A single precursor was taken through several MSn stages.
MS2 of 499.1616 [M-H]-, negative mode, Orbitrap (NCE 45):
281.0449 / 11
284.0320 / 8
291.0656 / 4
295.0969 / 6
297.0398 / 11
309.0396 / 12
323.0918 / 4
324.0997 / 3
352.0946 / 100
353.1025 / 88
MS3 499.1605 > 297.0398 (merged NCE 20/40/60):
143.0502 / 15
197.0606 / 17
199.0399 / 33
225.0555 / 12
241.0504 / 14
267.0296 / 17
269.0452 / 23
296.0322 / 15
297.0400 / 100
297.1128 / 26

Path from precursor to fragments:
C26H27O10- -(C10H18O4)-> C16H9O6-
1. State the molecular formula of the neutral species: C26H28O10
2. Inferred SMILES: CC(C)=CCc1c(O)cc(O)c2c(=O)c(OC3OC(C)C(O)C(O)C3O)c(-c3ccc(O)cc3)oc12
3. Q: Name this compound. Baohuoside II
